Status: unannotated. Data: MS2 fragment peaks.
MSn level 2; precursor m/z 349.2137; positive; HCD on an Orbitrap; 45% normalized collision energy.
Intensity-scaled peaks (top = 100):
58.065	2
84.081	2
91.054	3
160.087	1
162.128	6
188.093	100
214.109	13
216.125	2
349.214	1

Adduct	[M+H]+
Neutral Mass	348.2062
Precursor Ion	C20H25N6+
Fragments	214.109 C11H12N5+, 188.093 C9H10N5+, 162.128 C11H16N+
Diagnostic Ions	91.054 = benzyl/tropylium
Formula	C20H24N6
Rdbe	12
Groups	tertiary amine; aniline nitrogen; benzene ring; piperazine; pyrazole; pyrimidine
Smiles	c1ccc(CCCN2CCN(c3cc(-n4cccn4)ncn3)CC2)cc1
